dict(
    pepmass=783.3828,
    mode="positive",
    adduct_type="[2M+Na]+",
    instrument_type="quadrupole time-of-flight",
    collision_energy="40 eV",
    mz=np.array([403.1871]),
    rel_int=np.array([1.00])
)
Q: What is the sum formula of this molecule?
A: C20H24N6O2
Q: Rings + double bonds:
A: 12
